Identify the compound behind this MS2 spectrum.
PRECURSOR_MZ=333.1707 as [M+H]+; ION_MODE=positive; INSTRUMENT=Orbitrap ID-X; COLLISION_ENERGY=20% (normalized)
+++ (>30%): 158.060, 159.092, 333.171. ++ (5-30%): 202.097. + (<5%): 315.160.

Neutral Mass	332.1637
Precursor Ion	C20H21N4O+
Fragments	202.097 C11H12N3O+; 159.092 C10H11N2+; 158.060 C10H8NO+
Formula	C20H20N4O
Rdbe	13
Groups	amide, benzene ring, indole, imidazole
Smiles	Cn1cc(C(=O)NCCc2nc3ccccc3n2C)c2ccccc21
